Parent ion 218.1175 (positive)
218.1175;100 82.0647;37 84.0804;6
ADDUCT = [M+H]+
NEUTRAL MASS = 217.1103
FORMULA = C13H15NO2
FRAGMENTS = 84.0804 C5H10N+; 82.0647 C5H8N+
NP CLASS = Alkaloids / Lysine alkaloids / Quinolizidine alkaloids
SMILES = O=C1C=C2C=CC3CC2(O1)C1CCCCN31
MAIN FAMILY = Phyllanthaceae
INSTRUMENT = Orbitrap ID-X
COLLISION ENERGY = NCE 20%
